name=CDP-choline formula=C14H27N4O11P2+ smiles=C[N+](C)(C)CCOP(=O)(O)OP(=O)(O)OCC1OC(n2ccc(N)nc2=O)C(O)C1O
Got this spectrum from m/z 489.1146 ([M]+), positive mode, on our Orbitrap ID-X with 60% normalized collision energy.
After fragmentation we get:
high (>30%): 184.0732 [C5H15NO4P+]
mid (5-30%): 86.0960 [C5H12N+], 124.9994 [C2H6O4P+]
low (<5%): 60.0804 [C3H10N+], 104.1066 [C5H14NO+], 112.0502 [C4H6N3O+]
